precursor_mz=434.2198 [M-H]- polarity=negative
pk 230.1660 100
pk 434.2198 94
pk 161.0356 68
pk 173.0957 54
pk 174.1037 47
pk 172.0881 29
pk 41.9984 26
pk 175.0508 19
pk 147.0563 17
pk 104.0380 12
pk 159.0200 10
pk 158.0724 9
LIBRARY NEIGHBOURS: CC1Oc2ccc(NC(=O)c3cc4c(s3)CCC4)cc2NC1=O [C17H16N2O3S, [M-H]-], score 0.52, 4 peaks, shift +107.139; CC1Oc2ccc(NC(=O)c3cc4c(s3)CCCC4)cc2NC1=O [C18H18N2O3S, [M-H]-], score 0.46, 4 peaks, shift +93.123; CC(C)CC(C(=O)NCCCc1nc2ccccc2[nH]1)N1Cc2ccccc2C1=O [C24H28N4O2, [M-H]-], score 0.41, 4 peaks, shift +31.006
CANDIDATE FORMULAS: C24H29N5O3 (+0.1 ppm), C24H37NO2S2 (+1.2 ppm), C20H33F3N3O2P (+1.9 ppm), C18H35Cl2N7O (-2.2 ppm); 45 CHNOPSFCl formulas within 5 ppm
FORMULA: C24H29N5O3
FRAGMENTS: 230.1660 C14H20N3-; 175.0508 C9H7N2O2-; 174.1037 C10H12N3-; 173.0957 C10H11N3-; 172.0881 C10H10N3-; 161.0356 C8H5N2O2-; 147.0563 C8H7N2O-; 41.9984 CNO-
RDBE: 13
SMILES: Cc1nn(C(C)(C)C)c2nc(C(C)C)cc(C(=O)Nc3ccc4c(c3)OCC(=O)N4C)c12
INSTRUMENT: Orbitrap ID-X, MSn scans merged into one pseudo-MS2
COLLISION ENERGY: NCE 20/40/45/60 merged
